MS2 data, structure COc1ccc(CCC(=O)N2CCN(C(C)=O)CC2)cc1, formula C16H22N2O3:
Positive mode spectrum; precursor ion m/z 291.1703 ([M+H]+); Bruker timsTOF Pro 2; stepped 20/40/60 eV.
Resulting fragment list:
mass/charge	Height	Ion
121.066	100	C8H9O+
129.103	95	C6H13N2O+
87.092	48	C4H11N2+
291.170	11	C16H23N2O3+
77.039	8	C6H5+
91.055	8	C7H7+
86.061	7	C4H8NO+
78.047	7	C6H6+
112.077	5	C6H10NO+
249.160	3	C14H21N2O2+
135.081	2	C9H11O+
Ion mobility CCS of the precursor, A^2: 169.4
